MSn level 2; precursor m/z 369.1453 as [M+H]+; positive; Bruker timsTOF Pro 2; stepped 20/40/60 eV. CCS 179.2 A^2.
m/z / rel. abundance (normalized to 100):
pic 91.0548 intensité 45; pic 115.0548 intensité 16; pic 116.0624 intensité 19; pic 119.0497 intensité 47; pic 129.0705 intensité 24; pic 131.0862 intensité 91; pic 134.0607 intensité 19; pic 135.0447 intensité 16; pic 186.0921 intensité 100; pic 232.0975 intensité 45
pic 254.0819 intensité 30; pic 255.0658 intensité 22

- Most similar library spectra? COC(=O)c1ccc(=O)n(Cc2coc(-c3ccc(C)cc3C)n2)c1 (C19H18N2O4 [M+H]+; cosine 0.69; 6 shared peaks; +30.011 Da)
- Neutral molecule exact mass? 368.1372
- Neutral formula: C20H20N2O5
- Major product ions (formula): 254.0819 C15H12NO3+; 232.0975 C13H14NO3+; 186.0921 C12H12NO+; 135.0447 C8H7O2+; 134.0607 C8H8NO+; 119.0497 C8H7O+; 91.0548 C7H7+
- Going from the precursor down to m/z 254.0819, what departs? C5H9NO2
- Annotation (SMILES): NC(=O)c1ccccc1OCc1cccc(C(=O)N(CC(=O)O)C2CC2)c1
